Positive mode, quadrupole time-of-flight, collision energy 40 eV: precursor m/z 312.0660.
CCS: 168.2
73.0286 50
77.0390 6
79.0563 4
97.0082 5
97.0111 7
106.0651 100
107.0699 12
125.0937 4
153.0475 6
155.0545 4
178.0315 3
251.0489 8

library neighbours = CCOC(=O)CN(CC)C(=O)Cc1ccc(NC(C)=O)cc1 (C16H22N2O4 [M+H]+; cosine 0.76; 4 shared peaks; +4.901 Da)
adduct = [M+Na]+
neutral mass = 289.0773
candidate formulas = C15H15NO3S (-1.7 ppm), C8H15N7OS2 (-4.1 ppm), C13H14F3NOS (+6.8 ppm); 37 CHNOPSFCl formulas within 10 ppm
formula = C15H15NO3S
name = (2S)-2-phenyl-2-[3-(thiophen-2-yl)propanamido]acetic acid
smiles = c1cccc(C(NC(=O)CCc2cccs2)C(=O)O)c1
